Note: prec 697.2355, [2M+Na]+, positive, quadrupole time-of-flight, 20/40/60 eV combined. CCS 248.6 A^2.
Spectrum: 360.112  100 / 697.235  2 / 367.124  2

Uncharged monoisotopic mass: 337.1227
Which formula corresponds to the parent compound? C19H16FN3O2
